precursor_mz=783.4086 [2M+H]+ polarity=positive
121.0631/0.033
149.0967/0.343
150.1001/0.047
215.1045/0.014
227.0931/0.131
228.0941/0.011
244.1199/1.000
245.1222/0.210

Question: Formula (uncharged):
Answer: C22H25N5O2
Question: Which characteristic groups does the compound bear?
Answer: methoxy; secondary amine; benzene ring; pyrimidine
Question: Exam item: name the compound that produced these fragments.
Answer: 1-({[2-(2-methoxyphenyl)propan-2-yl]amino}methyl)-4,7-dimethyl-4H,5H-[1,2,4]triazolo[4,3-a]quinazolin-5-one
Question: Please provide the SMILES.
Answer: c1ccc(C(C)(C)NCc2nnc3n(C)c(=O)c4cc(C)ccc4n23)c(OC)c1
Question: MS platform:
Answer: Bruker timsTOF Pro 2
Question: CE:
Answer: 40 eV
Question: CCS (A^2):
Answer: 269.1
